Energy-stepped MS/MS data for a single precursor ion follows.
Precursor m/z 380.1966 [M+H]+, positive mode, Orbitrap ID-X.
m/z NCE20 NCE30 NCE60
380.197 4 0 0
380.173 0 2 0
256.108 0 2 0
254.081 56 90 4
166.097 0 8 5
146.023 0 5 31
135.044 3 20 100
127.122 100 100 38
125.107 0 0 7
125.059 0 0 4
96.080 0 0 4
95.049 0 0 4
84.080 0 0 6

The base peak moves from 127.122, C7H15N2+, at the lowest energy to 135.044, C8H7O2+, at the highest.
{"fragments": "254.081 C15H12NO3+, 146.023 C8H4NO2+, 135.044 C8H7O2+, 127.122 C7H15N2+", "formula": "C22H25N3O3", "smiles": "COc1ccc(C(=O)Nc2ccccc2C(=O)N2CCN3CCCC3C2)cc1"}
